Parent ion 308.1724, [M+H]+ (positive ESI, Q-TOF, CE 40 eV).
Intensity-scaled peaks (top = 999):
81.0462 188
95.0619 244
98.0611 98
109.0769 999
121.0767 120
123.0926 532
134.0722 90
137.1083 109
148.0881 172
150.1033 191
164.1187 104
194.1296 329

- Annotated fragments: 194.1296 C10H16N3O+; 150.1033 C8H12N3+; 123.0926 C7H11N2+; 109.0769 C6H9N2+; 95.0619 C5H7N2+
- Precursor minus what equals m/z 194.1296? C4H6N2O2
- Which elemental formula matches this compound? C14H21N5O3
- Rings/DBs: 7
- Substructure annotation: methoxy, tertiary amine, morpholine, pyrazole
- SMILES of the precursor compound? CCn1cc(C2CN(Cc3nc(COC)no3)CCO2)cn1
- Structure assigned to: 2-(1-ethyl-1H-pyrazol-4-yl)-4-{[3-(methoxymethyl)-1,2,4-oxadiazol-5-yl]methyl}morpholine
